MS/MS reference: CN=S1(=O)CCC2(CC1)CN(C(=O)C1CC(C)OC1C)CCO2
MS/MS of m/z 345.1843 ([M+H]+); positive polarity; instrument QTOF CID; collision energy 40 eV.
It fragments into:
big peaks (> 30 %): m/z 83.0496; 345.1852; 112.0762; 188.0744; 126.0918; 140.1075
mid-size peaks (5–30 %): m/z 98.0606; 129.0372
